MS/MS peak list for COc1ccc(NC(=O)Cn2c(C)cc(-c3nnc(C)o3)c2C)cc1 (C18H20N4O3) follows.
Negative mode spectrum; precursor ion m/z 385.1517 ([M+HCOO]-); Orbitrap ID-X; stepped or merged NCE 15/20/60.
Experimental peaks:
- > 30 %: 134.0242 [C7H4NO2-]; 339.1462 [C18H19N4O3-]
- 5–30 %: 41.9981 [CNO-]; 159.0557 [C9H7N2O-]
- ≤ 5 %: 106.0293 [C6H4NO-]; 119.0610 [C7H7N2-]; 133.0766 [C8H9N2-]
